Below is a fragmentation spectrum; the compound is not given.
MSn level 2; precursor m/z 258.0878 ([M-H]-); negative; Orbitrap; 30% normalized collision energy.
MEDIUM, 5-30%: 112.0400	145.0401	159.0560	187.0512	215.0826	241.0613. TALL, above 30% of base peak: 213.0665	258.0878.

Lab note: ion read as [M-H]-, so M = 258.0878 + 1.0073 = 259.0951 Da.
5 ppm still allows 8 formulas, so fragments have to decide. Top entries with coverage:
C10H17ClF3NO 0.0 ppm, 80%
C9H17F3NO2P +0.7 ppm, 84%
C8H14ClN7O +0.9 ppm, 84%
C7H14N7O2P +1.6 ppm, 96%
C13H13N3O3 -2.4 ppm, 100%
In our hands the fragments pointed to C13H13N3O3: -2.4 ppm, RDBE 9.
Product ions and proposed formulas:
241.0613 C13H9N2O3-, loss of ammonia (H3N)
215.0826 C12H11N2O2-, loss of isocyanic acid (CHNO)
213.0665 C12H9N2O2-, loss of formamide (or NH3 + CO) (CH3NO)
187.0512 C10H7N2O2-, loss of C3H5NO
159.0560 C9H7N2O-, loss of C4H5NO2
145.0401 C8H5N2O-, loss of C5H7NO2
112.0400 C5H6NO2-, loss of C8H6N2O
Structural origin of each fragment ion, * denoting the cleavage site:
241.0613 *c1cccc2c1CN(C1CCC(=O)NC1=O)C2=O
187.0512 *C(=O)C(*)N1Cc2c(N)cccc2C1=O
159.0560 *C(*)N1Cc2c(N)cccc2C1=O
145.0401 *N1Cc2c(N)cccc2C1=O
It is Lenalidomide, C13H13N3O3; SMILES string Nc1cccc2c1CN(C1CCC(=O)NC1=O)C2=O.
Superclass/class: Isoindoles and derivatives / Isoindolines
